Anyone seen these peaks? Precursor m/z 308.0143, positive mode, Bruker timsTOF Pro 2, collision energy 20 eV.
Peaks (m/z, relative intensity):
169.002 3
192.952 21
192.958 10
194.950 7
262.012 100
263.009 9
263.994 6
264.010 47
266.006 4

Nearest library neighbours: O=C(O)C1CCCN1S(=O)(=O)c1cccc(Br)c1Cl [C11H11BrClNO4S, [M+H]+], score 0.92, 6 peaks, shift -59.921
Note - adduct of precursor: [M+H]+
What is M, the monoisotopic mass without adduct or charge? 307.0081
Possible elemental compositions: C15H5F4NS (-2.8 ppm), C11H11ClFNO4S (-3.6 ppm), C13H7FNO5P (+7.9 ppm); 66 CHNOPSFCl formulas within 10 ppm
Give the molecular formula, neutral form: C11H11ClFNO4S
Identify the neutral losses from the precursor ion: CH2O2 (formic acid (or H2O + CO)) to 262.012
Anyone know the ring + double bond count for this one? 6
What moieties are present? carboxylic acid, sulfonamide, benzene ring, pyrrolidine, aryl fluoride, aryl chloride
Canonical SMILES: c1(F)ccc(S(=O)(=O)N2CCCC2C(=O)O)cc1Cl
